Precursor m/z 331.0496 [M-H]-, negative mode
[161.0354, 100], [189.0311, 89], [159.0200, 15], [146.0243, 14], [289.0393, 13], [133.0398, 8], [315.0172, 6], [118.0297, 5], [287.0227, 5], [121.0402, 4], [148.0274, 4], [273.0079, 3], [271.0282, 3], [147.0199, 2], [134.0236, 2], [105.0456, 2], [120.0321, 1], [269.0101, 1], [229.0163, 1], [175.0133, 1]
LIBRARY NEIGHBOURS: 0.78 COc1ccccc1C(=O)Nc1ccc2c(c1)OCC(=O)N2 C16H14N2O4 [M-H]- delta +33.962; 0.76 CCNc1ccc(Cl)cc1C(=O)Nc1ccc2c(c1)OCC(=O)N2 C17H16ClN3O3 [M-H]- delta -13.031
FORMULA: C16H13ClN2O4
GROUPS: amide, lactam, methoxy, benzene ring, aryl chloride
SMILES: COc1cc(Cl)ccc1C(=O)Nc1ccc2c(c1)OCC(=O)N2
NAME: 4-chloro-2-methoxy-N-(3-oxo-3,4-dihydro-2H-1,4-benzoxazin-7-yl)benzamide
INSTRUMENT: Bruker timsTOF Pro 2
COLLISION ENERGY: 40 eV
CCS: 178.5
